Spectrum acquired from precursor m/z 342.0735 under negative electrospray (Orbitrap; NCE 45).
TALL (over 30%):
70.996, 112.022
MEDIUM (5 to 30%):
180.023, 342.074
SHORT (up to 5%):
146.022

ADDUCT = [M-H]-
FORMULA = C17H17N3OS2
FRAGMENTS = 112.022 C5H6NS-
SMILES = Cc1ccc(-c2nc(NC(=O)c3sc(C)nc3C)sc2C)cc1
